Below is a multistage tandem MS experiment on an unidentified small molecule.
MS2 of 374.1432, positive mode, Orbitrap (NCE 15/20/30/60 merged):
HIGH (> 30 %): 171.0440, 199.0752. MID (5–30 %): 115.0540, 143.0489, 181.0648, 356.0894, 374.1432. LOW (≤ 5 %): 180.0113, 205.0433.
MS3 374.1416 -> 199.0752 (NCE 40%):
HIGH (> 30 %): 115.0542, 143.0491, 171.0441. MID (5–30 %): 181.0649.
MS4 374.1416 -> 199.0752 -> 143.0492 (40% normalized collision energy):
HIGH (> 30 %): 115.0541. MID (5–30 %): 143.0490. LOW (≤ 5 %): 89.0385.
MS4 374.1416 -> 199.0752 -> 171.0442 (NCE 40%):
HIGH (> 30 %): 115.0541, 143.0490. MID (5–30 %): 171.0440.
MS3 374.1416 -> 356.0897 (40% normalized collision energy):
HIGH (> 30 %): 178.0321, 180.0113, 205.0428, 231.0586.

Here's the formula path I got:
C20H24NO4S+ -(C7H13NO2S)-> C13H11O2+ -(C3H4O)-> C10H7O+
C20H24NO4S+ -(C7H13NO2S)-> C13H11O2+ -(C2H4)-> C11H7O2+
PRECURSOR_TYPE: [M+H]+. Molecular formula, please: C20H23NO4S. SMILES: CCOc1ccc2ccccc2c1C(=O)N1CCC(SCC(=O)OC)C1.
